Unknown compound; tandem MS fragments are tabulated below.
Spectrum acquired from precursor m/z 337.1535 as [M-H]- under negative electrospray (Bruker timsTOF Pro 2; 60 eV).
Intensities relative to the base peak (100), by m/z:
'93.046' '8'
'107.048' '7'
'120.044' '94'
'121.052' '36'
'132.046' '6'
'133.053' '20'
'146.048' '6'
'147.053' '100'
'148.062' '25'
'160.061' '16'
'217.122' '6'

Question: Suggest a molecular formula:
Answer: C16H18N8O
Question: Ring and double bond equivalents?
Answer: 12
Question: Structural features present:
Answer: aniline nitrogen; urea; pyridine; piperazine
Question: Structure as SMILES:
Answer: Cc1nc2cncc(N3CCN(C(=O)Nc4ccncc4)CC3)n2n1
